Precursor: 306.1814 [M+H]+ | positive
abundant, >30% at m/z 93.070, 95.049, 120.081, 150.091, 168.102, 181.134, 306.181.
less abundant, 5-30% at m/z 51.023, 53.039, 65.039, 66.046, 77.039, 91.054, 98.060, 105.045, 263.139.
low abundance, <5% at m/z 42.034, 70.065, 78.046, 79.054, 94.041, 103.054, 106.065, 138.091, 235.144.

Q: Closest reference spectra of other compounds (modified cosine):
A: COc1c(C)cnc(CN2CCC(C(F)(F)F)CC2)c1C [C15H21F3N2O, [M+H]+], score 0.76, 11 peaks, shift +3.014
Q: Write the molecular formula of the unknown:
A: C16H23N3O3
Q: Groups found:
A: amide; lactam; methoxy; pyridine
Q: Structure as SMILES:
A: COc1c(C)cnc(CN(C)C(=O)C2CC(=O)N(C)C2)c1C
Q: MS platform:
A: Orbitrap ID-X, MSn scans merged into one pseudo-MS2
Q: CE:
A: NCE 20/30/40/60 merged
